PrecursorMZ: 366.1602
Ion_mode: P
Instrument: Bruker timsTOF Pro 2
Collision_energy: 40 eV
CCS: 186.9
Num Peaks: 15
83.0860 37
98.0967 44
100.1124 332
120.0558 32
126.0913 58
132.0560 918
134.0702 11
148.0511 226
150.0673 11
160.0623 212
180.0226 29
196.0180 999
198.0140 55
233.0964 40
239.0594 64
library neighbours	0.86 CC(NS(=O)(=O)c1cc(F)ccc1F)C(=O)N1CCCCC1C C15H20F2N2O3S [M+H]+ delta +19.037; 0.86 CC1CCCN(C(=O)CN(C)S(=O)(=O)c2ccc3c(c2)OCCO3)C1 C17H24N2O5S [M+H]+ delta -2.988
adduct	[M+H]+
formula	C16H23N5O3S
precursor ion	C16H24N5O3S+
smiles	CC(NS(=O)(=O)c1cnc2c(cnn2C)c1)C(=O)N1CCCCC1C
name	1-methyl-N-[1-(2-methylpiperidin-1-yl)-1-oxopropan-2-yl]-1H-pyrazolo[3,4-b]pyridine-5-sulfonamide
